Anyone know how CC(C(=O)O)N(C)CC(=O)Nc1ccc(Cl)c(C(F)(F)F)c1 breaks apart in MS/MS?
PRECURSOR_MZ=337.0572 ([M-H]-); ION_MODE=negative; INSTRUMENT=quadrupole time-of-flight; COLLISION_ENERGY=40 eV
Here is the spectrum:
Intense (>30%): [193.9990 [C7H4ClF3N-],233.9948 [C9H4ClF3NO-],265.0377]
Moderate (5-30%): [199.0255,293.0671 [C12H13ClF3N2O-]]
Faint (<5%): [114.0569 [C5H8NO2-],291.0527 [C12H11ClF3N2O-]]
Ion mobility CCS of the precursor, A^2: 170.7
